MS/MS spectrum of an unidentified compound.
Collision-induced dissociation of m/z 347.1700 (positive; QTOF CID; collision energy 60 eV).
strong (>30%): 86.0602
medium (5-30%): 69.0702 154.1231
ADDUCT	[M+H]+
FRAGMENTS	154.1231 C9H16NO+, 86.0602 C4H8NO+, 69.0702 C5H9+
FORMULA	C15H21F3N4O2
GROUPS	amide; tertiary amine; morpholine; pyrazole; trifluoromethyl
SMILES	O=C(Nc1cnn(CC(F)(F)F)c1)C1COCCN1CC1CCC1
